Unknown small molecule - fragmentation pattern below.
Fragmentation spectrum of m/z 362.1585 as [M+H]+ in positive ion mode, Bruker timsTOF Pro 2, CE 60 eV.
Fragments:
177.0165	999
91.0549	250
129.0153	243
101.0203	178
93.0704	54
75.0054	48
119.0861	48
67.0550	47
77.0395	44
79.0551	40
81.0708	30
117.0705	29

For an [M+H]+ ion, the uncharged species has mass 362.1585 - 1.0073 = 361.1512 Da.
Formula: C17H22F3NO4, +3.1 ppm, RDBE 6 (one of 71 candidates at 10 ppm).
Interpretation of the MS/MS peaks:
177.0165 C7H4F3O2+, loss of C10H19NO2
119.0861 C9H11+, loss of C8H12F3NO4
93.0704 C7H9+, loss of C10H14F3NO4
81.0708 C6H9+, loss of C11H14F3NO4
67.0550 C5H7+, loss of C12H16F3NO4
The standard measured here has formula C17H22F3NO4 and structure COC(=O)C(CNC(=O)c1c(C(F)(F)F)coc1C)CC1CCCC1.
